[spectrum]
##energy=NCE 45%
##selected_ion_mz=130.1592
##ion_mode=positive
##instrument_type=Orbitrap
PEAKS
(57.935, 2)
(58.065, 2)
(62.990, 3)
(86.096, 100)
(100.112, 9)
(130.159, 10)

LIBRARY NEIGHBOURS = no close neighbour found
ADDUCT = [M]+
FORMULA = C8H20N+
FRAGMENTS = 100.112 C6H14N+; 86.096 C5H12N+
SMILES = CC[N+](CC)(CC)CC
NAME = Tetraethylammonium
